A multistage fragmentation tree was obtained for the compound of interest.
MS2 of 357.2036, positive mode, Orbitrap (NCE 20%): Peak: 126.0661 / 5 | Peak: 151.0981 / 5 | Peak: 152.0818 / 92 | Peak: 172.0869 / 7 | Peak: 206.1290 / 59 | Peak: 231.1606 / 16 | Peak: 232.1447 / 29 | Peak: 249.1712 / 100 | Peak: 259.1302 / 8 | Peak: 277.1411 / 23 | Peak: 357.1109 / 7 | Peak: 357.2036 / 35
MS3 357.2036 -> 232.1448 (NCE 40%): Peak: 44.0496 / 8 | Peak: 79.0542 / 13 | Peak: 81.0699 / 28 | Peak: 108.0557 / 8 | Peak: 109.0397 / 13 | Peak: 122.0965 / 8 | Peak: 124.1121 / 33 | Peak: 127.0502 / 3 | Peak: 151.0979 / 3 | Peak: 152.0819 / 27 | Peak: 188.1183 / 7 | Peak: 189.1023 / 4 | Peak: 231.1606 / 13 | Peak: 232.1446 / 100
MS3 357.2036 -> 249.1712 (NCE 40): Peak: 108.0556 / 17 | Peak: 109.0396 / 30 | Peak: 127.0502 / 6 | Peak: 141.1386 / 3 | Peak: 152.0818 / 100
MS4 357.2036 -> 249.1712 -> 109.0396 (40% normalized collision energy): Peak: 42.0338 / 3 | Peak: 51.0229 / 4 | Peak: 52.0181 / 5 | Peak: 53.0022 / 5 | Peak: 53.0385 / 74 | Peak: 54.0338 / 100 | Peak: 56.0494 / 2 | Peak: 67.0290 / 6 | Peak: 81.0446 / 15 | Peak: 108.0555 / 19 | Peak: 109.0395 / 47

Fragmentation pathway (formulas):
C18H25N6O2+ -(C5H7N3O)-> C13H18N3O+
C18H25N6O2+ -(C5H4N2O)-> C13H21N4O+ -(C8H16N2)-> C5H5N2O+
Adduct	[M+H]+
Formula	C18H24N6O2
Smiles	Cc1cn[nH]c1C(=O)N1CCN(C(=O)c2[nH]ncc2C)C2CCCCC21
